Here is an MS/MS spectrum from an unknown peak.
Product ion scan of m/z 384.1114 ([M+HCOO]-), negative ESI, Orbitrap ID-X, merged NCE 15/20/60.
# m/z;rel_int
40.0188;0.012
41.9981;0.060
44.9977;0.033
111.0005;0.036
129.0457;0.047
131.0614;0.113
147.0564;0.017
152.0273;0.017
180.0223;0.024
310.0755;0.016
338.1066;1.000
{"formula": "C19H18ClN3O", "smiles": "O=C(Cc1c[nH]c2ncccc12)NC1(c2ccc(Cl)cc2)CCC1"}
